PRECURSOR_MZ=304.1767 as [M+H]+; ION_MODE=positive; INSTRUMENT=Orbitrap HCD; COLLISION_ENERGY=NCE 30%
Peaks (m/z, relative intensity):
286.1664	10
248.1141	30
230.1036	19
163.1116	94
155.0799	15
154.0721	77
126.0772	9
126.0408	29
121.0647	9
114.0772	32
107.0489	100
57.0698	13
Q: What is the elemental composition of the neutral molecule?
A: C15H21N5O2
Q: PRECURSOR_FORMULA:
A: C15H22N5O2+
Q: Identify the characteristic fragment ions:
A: 57.0698 = butyl cation
Q: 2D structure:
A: CCC(C)c1ccc(OCC(=O)Nc2nnn(CC)n2)cc1
Q: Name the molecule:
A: 2-[4-(butan-2-yl)phenoxy]-N-(2-ethyl-2H-tetrazol-5-yl)acetamide
